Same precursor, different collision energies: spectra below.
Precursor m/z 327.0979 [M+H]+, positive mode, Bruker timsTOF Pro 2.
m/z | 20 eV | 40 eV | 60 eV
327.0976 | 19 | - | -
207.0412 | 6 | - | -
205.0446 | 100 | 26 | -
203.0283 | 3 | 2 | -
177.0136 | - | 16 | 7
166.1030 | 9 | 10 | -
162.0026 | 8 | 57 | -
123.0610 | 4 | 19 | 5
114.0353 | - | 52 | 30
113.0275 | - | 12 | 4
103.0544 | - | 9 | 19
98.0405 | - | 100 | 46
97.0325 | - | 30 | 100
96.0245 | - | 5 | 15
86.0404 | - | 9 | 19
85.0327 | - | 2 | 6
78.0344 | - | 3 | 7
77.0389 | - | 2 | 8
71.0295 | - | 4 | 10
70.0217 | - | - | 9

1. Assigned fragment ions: 166.1030 C10H13FN+, 162.0026 C5H5FNO2S+, 103.0544 C8H7+, 98.0405 C5H5FN+, 96.0245 C5H3FN+
2. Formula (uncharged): C15H16F2N2O2S
3. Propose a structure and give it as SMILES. n1cc(F)cc(S(=O)(=O)N(CC)C(C)c2ccc(F)cc2)c1
